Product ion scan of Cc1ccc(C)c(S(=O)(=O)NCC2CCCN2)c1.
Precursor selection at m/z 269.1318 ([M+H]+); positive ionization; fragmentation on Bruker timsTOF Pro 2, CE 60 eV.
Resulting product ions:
Peak m/z	Relative intensity	ion
70.0667	13	C4H8N+
77.0401	100	C6H5+
79.0556	66
82.0661	6	C5H8N+
84.0818	42	C5H10N+
103.0551	64	C8H7+
105.0709	71	C8H9+
Collision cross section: 164.2
